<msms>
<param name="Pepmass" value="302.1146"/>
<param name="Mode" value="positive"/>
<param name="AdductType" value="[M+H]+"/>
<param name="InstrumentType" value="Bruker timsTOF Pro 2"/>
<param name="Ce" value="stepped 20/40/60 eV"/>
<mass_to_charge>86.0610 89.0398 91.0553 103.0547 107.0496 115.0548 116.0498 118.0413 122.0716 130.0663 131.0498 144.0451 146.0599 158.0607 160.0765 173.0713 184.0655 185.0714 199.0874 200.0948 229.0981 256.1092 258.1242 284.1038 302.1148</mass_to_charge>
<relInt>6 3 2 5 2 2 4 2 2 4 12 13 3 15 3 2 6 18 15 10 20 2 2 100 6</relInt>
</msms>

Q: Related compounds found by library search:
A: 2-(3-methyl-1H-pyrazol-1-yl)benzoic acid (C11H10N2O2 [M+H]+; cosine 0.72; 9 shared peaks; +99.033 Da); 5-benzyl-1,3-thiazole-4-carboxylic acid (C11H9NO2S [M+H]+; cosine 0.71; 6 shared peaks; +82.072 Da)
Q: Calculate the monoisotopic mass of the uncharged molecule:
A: 301.1063
Q: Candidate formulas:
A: C15H15N3O4 (+3.5 ppm), C7H20ClN7O2S (-4.8 ppm), C9H16N7O3P (+7.0 ppm), C12H19N3O4S (-7.7 ppm); 39 CHNOPSFCl formulas within 10 ppm
Q: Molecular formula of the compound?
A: C15H15N3O4
Q: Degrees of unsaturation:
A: 10
Q: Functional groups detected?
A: carboxylic acid; phenol; benzene ring; morpholine
Q: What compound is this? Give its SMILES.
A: O=C(O)c1cnc(N2CCOC(c3cccc(O)c3)C2)cn1
